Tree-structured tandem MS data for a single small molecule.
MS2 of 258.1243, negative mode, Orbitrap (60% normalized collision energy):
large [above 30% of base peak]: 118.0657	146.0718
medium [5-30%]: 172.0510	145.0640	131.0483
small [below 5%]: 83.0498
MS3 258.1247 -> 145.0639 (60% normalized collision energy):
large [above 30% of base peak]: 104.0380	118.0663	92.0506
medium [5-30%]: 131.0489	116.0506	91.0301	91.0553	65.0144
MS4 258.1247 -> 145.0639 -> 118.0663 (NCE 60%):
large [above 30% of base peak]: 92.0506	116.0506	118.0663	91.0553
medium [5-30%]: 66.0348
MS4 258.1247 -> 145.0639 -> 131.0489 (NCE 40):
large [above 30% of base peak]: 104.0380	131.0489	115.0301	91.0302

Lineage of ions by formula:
C14H16N3O2- -(C6H9O2)-> C8H7N3- -(CH2)-> C7H5N3-
adduct	[M-H]-
formula	C14H17N3O2
smiles	Cc1[nH]nc2cc(NC(=O)C3CCOCC3)ccc12
